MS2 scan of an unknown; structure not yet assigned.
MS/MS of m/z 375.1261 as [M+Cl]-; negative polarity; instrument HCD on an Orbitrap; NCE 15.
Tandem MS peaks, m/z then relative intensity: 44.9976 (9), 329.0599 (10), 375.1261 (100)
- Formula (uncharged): C15H24N4O3S
- Does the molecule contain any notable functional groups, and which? sulfonamide; urea; benzene ring; piperidine
- Translate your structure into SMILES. CN(C)S(=O)(=O)N1CCC(CNC(=O)Nc2ccccc2)CC1
